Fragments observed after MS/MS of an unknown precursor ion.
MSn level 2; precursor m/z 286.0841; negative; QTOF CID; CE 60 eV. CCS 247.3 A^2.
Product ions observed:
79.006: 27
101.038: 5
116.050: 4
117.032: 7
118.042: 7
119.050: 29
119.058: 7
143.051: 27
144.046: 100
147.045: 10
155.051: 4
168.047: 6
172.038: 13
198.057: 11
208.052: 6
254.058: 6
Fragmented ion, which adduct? [M-H]-
Which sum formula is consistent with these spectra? C14H13N3O4
Structural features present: ester, amide, methoxy, benzene ring, pyrazole
2D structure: O=C(Nc1c[nH]nc1C(=O)OC)c1ccc2c(c1)CCO2
